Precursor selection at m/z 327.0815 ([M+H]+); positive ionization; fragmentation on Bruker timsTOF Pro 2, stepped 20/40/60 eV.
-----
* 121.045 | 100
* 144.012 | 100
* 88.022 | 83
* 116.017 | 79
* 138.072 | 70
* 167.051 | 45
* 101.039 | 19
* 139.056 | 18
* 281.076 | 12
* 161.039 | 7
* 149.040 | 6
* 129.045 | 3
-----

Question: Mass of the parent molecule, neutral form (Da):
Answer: 326.0737
Question: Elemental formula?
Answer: C14H15FN2O4S
Question: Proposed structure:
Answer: CC(NC(=O)CN1CSCC1=O)(C(=O)O)c1ccc(F)cc1
Question: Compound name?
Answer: 2-(4-fluorophenyl)-2-[2-(4-oxo-1,3-thiazolidin-3-yl)acetamido]propanoic acid
